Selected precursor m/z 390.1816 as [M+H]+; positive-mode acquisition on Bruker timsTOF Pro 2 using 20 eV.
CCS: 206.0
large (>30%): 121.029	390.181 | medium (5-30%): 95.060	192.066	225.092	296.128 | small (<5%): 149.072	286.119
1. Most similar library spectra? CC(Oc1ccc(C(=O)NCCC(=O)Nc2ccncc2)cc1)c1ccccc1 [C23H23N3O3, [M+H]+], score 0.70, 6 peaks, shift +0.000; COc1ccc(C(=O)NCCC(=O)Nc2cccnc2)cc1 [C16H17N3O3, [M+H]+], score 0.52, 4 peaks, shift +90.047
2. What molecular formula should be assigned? C23H23N3O3
3. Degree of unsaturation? 14
4. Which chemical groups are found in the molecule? amide; benzene ring; pyridine
5. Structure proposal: c1cncc(NC(=O)CCNC(=O)c2ccc(OC(C)c3ccccc3)cc2)c1
6. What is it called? 3-{[4-(1-phenylethoxy)phenyl]formamido}-N-(pyridin-3-yl)propanamide
